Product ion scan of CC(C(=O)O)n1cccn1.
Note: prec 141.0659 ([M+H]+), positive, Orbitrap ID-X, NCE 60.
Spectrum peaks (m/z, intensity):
strong (>30%): 95.0600 [C5H7N2+] 69.0443 [C3H5N2+] 68.0491 42.0337
medium (5-30%): 54.0336 52.0179 [C3H2N+] 45.0333 [C2H5O+] 41.0384 [C3H5+]
weak (<5%): 78.0334 [C5H4N+] 67.0413 43.0177 [C2H3O+]
